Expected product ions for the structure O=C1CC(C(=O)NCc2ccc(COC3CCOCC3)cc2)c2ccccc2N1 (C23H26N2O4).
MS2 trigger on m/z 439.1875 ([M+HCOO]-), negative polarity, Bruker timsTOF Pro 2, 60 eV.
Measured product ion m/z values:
<pre>
116.0517/7 "C8H6N-"
118.0639/5
118.0660/7 "C8H8N-"
128.0483/8
144.0444/63 "C9H6NO-"
146.0612/100 "C9H8NO-"
</pre>
CCS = 203.4
